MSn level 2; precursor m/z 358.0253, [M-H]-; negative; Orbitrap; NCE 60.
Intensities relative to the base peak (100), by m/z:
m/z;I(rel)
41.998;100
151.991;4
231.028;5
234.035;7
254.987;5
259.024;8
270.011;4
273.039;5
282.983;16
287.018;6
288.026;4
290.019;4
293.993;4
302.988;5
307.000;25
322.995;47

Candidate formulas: C16H10ClF4NO2 (-2.9 ppm), C11H16ClFNO7P (-3.1 ppm), C8H12Cl2FN7O4 (+3.9 ppm), C13H13NO9S (+4.1 ppm); 71 CHNOPSFCl formulas within 5 ppm
State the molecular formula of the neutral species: C16H10ClF4NO2
Note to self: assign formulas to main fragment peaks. 322.995 C15H5ClF3NO2-; 307.000 C15H5ClF3NO-; 41.998 CNO-
What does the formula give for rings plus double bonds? 10
Which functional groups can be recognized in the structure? lactam; methoxy; benzene ring; trifluoromethyl; aryl chloride
Identify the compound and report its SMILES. COc1ccc(Cl)cc1C1(F)C(=O)Nc2cc(C(F)(F)F)ccc21
Best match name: Flindokalner
